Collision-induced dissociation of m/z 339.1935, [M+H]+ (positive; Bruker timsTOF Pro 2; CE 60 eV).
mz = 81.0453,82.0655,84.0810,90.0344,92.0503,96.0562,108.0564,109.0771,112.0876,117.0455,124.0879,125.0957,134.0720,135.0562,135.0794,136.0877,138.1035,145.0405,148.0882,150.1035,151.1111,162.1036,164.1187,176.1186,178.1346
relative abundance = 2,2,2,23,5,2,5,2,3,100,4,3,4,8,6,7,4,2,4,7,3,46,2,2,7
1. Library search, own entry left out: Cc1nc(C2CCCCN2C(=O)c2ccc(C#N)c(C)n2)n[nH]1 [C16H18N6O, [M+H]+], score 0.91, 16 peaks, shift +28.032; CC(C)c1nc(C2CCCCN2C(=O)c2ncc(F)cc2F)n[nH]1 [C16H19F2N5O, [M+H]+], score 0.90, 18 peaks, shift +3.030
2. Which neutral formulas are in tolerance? C10H24ClFN10 (+1.3 ppm), C15H23FN6O2 (-1.3 ppm), C18H22N6O (+2.1 ppm), C12H27ClN6O3 (+8.6 ppm); 35 CHNOPSFCl formulas within 10 ppm
3. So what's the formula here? C18H22N6O
4. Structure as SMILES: Cc1nc(C(=O)N2CCCCC2c2n[nH]c(C(C)C)n2)ccc1C#N
